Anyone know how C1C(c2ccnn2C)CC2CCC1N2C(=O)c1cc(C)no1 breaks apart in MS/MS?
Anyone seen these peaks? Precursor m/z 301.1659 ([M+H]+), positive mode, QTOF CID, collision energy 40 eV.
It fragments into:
77.0396 12 C6H5+
82.0297 100 C4H4NO+
83.0615 6 C4H7N2+
91.0547 16 C7H7+
93.0705 19 C7H9+
95.0609 13 C5H7N2+
109.0767 14 C6H9N2+
110.0242 72 C5H4NO2+
110.0972 11 C7H12N+
123.0925 26 C7H11N2+
133.0769 5 C8H9N2+
147.0922 5 C9H11N2+
173.1057 5
175.1237 5 C11H15N2+
190.1345 5 C11H16N3+
301.1666 21 C16H21N4O2+
CCS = 175.6
